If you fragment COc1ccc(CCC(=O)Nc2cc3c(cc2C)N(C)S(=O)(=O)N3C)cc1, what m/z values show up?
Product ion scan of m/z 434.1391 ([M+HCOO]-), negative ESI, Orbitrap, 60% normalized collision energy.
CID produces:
m/e: 41.9980, 44.9977, 58.0292, 119.0495, 146.0716, 162.1028, 308.1395, 324.1707
Intensity: 8, 18, 10, 62, 10, 70, 100, 30
ann: CNO-, -, C2H4NO-, C8H7O-, -, C9H12N3-, C18H18N3O2-, C19H22N3O2-
